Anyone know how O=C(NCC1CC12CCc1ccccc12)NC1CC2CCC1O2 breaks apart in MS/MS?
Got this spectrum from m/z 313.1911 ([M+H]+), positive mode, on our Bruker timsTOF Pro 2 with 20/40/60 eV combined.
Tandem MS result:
s (>30%) | 114.0917 [C6H12NO+]
m (5-30%) | 77.0388 [C6H5+],79.0544 [C6H7+],96.0810 [C6H10N+],97.0651 [C6H9O+],115.0546 [C9H7+],128.0622 [C10H8+],129.0701 [C10H9+],157.1013 [C12H13+],174.1281 [C12H16N+],200.1073 [C13H14NO+],313.1916 [C19H25N2O2+]
w (<5%) | 72.0446 [C3H6NO+],91.0546 [C7H7+],142.0779 [C11H10+]
